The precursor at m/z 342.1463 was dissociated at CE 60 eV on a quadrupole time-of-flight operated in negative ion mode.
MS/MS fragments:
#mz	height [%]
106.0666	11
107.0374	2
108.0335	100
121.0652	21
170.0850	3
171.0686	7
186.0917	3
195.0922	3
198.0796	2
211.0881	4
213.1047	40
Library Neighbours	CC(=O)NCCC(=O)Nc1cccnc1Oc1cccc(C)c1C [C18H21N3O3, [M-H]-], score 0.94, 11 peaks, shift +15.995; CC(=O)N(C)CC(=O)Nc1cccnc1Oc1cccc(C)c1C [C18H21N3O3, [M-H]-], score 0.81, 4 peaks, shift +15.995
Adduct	[M-H]-
Candidate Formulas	C18H21N3O4 (+1.1 ppm), C12H27Cl2N5O2 (-1.8 ppm), C15H22FN3O5 (-2.3 ppm); 51 CHNOPSFCl formulas within 10 ppm
Formula	C18H21N3O4
Smiles	c1(C)cccc(Oc2ncccc2NC(=O)CCNC(=O)OC)c1C
